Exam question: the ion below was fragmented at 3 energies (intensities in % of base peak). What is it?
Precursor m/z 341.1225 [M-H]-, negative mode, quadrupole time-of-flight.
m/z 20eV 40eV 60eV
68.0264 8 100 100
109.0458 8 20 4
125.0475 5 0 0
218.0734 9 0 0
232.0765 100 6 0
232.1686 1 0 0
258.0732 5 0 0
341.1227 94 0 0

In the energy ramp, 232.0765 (C16H10NO-) starts as the base peak and 68.0264 (C2H2N3-) ends as it.
Q: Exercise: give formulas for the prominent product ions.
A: 232.0765 C16H10NO-; 109.0458 C7H6F-; 68.0264 C2H2N3-
Q: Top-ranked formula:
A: C18H16F2N4O
Q: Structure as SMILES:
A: O=C(Cn1cncn1)NC(Cc1cccc(F)c1)c1cccc(F)c1
